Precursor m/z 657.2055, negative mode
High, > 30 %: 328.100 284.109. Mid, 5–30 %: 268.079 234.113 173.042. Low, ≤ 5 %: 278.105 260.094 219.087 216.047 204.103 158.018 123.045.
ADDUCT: [2M-H]-
FORMULA: C15H17F2NO5
NAME: 1-[4-(difluoromethoxy)-3-methoxybenzoyl]piperidine-4-carboxylic acid
SMILES: COc1cc(C(=O)N2CCC(C(=O)O)CC2)ccc1OC(F)F
INSTRUMENT: Bruker timsTOF Pro 2
COLLISION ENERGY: 60 eV
CCS: 244.9
